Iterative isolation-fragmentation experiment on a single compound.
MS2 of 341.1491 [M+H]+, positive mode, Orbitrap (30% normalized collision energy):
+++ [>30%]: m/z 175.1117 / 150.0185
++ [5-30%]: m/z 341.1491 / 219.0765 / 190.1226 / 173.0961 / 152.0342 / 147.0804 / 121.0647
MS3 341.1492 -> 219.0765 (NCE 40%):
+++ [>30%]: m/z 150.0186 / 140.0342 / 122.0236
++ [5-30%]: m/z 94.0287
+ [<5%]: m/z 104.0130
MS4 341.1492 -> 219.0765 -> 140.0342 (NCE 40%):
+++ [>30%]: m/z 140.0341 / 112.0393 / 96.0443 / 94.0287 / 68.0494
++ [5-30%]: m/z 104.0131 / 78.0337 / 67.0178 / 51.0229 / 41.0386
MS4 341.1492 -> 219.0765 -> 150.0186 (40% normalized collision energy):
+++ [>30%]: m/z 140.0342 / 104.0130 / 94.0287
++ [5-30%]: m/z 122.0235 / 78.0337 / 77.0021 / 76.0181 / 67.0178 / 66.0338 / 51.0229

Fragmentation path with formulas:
C19H21N2O4+ -(C8H10O)-> C11H11N2O3+ -(C4H7N)-> C7H4NO3+
Determine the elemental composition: C19H20N2O4
Molecular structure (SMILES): COc1cccc(CC2CCCN2C(=O)c2cncc(C(=O)O)c2)c1
